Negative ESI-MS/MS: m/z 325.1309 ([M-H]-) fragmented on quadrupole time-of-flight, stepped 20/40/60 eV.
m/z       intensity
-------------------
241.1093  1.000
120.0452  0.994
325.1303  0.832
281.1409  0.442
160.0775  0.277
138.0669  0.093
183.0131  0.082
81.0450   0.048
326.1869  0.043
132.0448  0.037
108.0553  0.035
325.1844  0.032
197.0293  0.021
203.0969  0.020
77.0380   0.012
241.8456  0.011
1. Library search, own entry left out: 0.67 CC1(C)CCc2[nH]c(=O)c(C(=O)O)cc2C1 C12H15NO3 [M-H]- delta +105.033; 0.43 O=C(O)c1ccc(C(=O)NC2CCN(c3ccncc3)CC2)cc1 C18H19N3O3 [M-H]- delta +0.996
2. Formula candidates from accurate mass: C17H18N4O3 (+0.9 ppm), C12H21F3N4OS (-2.0 ppm), C14H19FN4O4 (-2.6 ppm); 47 CHNOPSFCl formulas within 10 ppm
3. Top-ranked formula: C17H18N4O3
4. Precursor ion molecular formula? C17H17N4O3-
5. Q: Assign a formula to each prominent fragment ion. 281.1409 C16H17N4O-, 241.1093 C13H13N4O-, 132.0448 C8H6NO-, 120.0452 C7H6NO-, 108.0553 C5H6N3-
6. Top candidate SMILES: O=C(O)c1cccc(C(=O)NCc2nnc(C3CC3)n2C2CC2)c1
